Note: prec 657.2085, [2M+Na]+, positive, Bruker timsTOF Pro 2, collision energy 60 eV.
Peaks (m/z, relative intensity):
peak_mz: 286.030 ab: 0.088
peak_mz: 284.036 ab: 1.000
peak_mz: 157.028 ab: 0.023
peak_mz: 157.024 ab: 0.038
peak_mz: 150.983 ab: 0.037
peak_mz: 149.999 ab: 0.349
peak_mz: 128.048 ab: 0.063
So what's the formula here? C17H19NO3S. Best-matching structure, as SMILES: CC(C)(C)OC(=O)C(NC(=O)c1cccs1)c1ccccc1. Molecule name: tert-butyl (2S)-2-phenyl-2-[(thiophen-2-yl)formamido]acetate.
